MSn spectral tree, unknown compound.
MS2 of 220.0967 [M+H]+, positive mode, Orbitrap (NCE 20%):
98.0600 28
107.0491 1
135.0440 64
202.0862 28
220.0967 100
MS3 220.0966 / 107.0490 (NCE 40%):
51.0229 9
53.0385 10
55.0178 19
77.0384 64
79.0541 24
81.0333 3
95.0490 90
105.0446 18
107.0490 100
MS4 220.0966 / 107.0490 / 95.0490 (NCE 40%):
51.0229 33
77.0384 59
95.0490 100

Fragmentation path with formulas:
C12H14NO3+, minus C5H7NO2 gives C7H7O+, minus C gives C6H7O+
Q: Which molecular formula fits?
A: C12H13NO3
Q: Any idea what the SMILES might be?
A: O=C(O)c1ccc(CN2CCCC2=O)cc1
